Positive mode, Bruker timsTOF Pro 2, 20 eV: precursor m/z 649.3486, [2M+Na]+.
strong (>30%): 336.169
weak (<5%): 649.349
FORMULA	C18H23N3O2
FRAGMENTS	336.169 C18H23N3NaO2+
